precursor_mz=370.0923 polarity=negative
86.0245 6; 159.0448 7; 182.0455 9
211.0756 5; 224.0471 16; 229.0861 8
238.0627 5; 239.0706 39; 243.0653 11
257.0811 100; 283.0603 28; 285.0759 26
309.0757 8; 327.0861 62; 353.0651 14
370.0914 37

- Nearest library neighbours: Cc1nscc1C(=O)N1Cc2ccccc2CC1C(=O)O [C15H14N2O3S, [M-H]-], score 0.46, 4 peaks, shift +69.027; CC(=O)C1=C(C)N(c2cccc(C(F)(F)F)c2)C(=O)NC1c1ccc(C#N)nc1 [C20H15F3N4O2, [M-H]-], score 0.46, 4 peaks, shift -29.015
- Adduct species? [M-H]-
- Which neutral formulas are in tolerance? C11H22Cl2F3N3O3 (+1.5 ppm), C19H17NO7 (-2.5 ppm), C11H19ClFN5O6 (-3.3 ppm), C13H22ClNO9 (+3.4 ppm), C21H11F2N5 (+3.6 ppm); 60 CHNOPSFCl formulas within 5 ppm
- what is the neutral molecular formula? C19H17NO7
- Main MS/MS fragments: 327.0861 C18H15O6-; 285.0759 C16H13O5-; 283.0603 C16H11O5-; 257.0811 C15H13O4-; 239.0706 C15H11O3-
- What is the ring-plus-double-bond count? 12
- How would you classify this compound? Phenylpropanoids and polyketides / Tetracyclines
- Substructure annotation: amide; ketone; phenol; alcohol; benzene ring
- Please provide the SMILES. NC(=O)C1=C(O)C2(O)C(=O)C3=C(O)c4c(O)cccc4CC3CC2CC1=O
- So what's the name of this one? Incyclinide
- MS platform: Orbitrap ID-X
- Collision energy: merged NCE 20/30/60
